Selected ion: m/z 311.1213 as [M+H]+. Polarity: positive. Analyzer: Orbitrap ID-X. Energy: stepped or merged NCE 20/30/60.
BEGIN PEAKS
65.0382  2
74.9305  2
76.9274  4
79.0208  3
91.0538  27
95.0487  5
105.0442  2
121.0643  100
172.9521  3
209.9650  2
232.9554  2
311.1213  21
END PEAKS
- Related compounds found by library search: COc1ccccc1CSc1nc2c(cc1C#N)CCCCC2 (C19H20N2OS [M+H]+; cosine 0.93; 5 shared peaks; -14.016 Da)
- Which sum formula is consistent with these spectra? C18H18N2OS
- Fragment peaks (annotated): 121.0643 C8H9O+, 95.0487 C6H7O+, 91.0538 C7H7+
- Identify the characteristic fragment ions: 91.0538 = benzyl/tropylium
- Annotated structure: c1(OC)cccc(CSc2nc3c(cc2C#N)CCCC3)c1
